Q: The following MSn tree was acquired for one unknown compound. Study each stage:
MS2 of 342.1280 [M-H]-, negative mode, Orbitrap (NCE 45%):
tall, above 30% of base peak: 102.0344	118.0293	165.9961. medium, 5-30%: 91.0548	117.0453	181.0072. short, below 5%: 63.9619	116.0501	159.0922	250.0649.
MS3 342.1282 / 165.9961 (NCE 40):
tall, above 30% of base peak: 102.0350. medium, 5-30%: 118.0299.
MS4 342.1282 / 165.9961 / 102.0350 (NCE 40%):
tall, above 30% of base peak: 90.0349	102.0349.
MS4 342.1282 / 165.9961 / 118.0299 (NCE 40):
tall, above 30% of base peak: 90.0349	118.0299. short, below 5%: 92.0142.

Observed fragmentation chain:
C18H20N3O2S-, minus C11H16N2 gives C7H4NO2S-, minus O2S gives C7H4N-
C18H20N3O2S-, minus C11H16N2 gives C7H4NO2S-, minus OS gives C7H4NO-
Write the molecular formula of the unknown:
C18H21N3O2S
Assigned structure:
C(C(Cc1ccccc1)NS(=O)(=O)c1ccc(C#N)cc1)N(C)C
